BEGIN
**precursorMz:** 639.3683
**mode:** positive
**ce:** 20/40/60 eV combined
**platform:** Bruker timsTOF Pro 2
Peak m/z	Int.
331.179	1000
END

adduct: [2M+Na]+
formula: C20H24N2O
rdbe: 10
